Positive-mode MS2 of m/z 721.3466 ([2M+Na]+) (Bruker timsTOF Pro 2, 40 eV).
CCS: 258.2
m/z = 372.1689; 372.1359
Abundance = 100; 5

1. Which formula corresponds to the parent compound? C21H23N3O2
2. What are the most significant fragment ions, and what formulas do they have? 372.1689 C21H23N3NaO2+
